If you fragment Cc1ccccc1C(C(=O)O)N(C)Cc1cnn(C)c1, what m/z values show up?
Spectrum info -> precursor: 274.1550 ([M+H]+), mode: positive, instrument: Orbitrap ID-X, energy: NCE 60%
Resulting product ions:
weak (0-5%): m/z 68.0491 [C4H6N+]
medium (5-30%): m/z 42.0337 [C2H4N+], 54.0336 [C3H4N+]
strong (30-100%): m/z 95.0600 [C5H7N2+]
